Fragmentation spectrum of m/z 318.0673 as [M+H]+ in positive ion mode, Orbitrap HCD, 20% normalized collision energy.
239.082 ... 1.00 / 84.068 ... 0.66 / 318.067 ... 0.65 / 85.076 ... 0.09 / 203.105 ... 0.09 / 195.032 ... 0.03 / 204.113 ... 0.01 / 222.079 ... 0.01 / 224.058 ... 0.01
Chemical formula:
C12H16ClN3O3S
Which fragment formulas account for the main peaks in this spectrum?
239.082 C11H14ClN3O+; 203.105 C11H13N3O+; 85.076 C4H9N2+; 84.068 C4H8N2+
What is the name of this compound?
Dabuzalgron
Candidate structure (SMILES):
Cc1c(OCC2=NCCN2)ccc(Cl)c1NS(C)(=O)=O
